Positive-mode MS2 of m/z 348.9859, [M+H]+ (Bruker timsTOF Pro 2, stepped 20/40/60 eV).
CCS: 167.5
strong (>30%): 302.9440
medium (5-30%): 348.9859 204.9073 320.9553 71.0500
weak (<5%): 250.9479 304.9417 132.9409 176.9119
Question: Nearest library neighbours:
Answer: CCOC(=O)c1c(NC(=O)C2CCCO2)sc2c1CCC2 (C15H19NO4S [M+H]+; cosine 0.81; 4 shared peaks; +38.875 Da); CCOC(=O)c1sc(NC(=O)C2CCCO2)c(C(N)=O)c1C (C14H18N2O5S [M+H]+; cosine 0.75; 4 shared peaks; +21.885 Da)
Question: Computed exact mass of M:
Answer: 347.9779
Question: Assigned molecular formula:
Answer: C11H13BrN2O4S
Question: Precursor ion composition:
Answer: C11H14BrN2O4S+
Question: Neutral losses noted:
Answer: C2H4 (ethylene) to 320.9553; C2H6O (ethanol) to 302.9440
Question: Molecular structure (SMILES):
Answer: CCOC(=O)c1nc(NC(=O)C2CCCO2)sc1Br
